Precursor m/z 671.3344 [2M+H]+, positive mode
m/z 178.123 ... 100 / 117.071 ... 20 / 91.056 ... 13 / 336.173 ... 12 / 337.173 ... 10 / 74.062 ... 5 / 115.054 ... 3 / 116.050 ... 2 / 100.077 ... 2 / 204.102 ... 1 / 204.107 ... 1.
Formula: C20H21N3O2
Groups: nitrile, urea, benzene ring, morpholine
Smiles: C(NC(=O)N1CCOC(Cc2ccccc2)C1)c1cccc(C#N)c1
Instrument: Bruker timsTOF Pro 2
Collision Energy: 60 eV
Ccs: 239.8
